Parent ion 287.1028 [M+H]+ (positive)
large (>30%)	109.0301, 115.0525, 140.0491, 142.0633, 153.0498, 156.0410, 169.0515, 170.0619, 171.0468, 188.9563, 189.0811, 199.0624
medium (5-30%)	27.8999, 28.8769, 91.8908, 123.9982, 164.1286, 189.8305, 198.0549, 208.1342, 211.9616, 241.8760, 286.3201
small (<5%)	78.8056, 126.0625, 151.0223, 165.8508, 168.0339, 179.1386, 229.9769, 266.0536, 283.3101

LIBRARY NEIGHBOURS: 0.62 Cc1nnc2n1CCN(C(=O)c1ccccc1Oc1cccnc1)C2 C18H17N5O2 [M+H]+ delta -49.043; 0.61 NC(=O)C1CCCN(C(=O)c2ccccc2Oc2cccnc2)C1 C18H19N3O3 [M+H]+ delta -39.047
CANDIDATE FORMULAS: C15H14N2O4 (+0.6 ppm), C8H19FN4O2S2 (+7.6 ppm), C13H13F3N2O2 (+9.1 ppm), C11H10N8O2 (+10.0 ppm); 40 CHNOPSFCl formulas within 10 ppm
FORMULA: C15H14N2O4
SMILES: CON(C)C(=O)c1occc1COc1cccc(C#N)c1
INSTRUMENT: Bruker timsTOF Pro 2
COLLISION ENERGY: 40 eV
CCS: 254.1
